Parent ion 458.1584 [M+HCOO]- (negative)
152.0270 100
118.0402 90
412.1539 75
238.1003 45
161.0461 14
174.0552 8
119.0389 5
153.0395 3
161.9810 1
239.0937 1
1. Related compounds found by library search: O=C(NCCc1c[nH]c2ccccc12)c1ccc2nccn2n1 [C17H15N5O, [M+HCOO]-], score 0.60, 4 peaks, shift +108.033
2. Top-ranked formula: C21H24ClN5O2
3. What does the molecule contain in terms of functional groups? amide; tertiary amine; benzene ring; morpholine; pyrazole; aryl chloride
4. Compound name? N-[2-(4-chlorophenyl)-2-(2,2-dimethylmorpholin-4-yl)ethyl]pyrazolo[1,5-b]pyridazine-3-carboxamide
5. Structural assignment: CC1(C)CN(C(CNC(=O)c2cnn3ncccc23)c2ccc(Cl)cc2)CCO1
6. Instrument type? Bruker timsTOF Pro 2
7. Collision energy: 40 eV
8. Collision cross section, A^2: 221.5
